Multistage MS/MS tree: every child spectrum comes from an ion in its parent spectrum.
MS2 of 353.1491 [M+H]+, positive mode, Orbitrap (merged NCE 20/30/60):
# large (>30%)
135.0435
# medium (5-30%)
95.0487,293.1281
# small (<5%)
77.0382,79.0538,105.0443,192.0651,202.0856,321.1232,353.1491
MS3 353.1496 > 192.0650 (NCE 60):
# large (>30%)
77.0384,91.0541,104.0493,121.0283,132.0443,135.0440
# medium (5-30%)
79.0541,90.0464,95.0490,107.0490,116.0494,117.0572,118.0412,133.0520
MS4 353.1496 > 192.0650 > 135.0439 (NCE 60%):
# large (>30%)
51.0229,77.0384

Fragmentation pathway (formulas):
C20H21N2O4+ -(C10H11NO)-> C10H10NO3+ -(C2H3NO)-> C8H7O2+
1. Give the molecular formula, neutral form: C20H20N2O4
2. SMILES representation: COC(=O)C(Cc1c[nH]c2ccccc12)NC(=O)c1ccccc1OC
